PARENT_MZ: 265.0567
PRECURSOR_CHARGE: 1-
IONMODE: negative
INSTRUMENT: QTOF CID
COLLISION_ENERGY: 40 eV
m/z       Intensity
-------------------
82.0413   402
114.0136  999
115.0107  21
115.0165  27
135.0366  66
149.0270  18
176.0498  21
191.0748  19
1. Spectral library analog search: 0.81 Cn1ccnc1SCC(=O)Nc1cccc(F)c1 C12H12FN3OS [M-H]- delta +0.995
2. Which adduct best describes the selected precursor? [M-H]-
3. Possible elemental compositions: C11H11FN4OS (+0.8 ppm), C6H14F3N2O4P (-1.3 ppm), C9H13F2N2O3P (+3.0 ppm), C10H10N4O5 (-4.3 ppm), C11H6N8O (-9.3 ppm); 31 CHNOPSFCl formulas within 10 ppm
4. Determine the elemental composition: C11H11FN4OS
5. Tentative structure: Cn1cnnc1SCC(=O)Nc1ccc(F)cc1
